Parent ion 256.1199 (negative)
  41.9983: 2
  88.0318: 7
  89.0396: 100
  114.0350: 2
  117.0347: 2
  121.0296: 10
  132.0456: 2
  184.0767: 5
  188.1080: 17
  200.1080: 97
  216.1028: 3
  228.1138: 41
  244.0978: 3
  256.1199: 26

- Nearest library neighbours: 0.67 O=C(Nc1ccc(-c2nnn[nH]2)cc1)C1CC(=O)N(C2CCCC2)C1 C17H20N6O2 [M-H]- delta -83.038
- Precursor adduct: [M-H]-
- neutral_monoisotopic_mass: 257.1277
- Formula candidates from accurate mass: C13H23NS2 (-0.1 ppm), C9H20FNO6 (-1.1 ppm), C13H15N5O (-1.9 ppm), C8H15F4N5 (+3.2 ppm), C10H21F2NO2S (+4.2 ppm); 6 CHNOPSFCl formulas within 5 ppm
- Deduce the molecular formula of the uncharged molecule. C13H15N5O
- Major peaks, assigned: 188.1080 C12H14NO-; 89.0396 C7H5-; 88.0318 C7H4-
- Marker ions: 41.9983 = cyanate
- Compound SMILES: n1n[nH]nc1-c1ccc(C(=O)N2CCCC2C)cc1
- Instrument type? Orbitrap ID-X, MSn scans merged into one pseudo-MS2
- Energy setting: NCE 20/30/40/60 merged
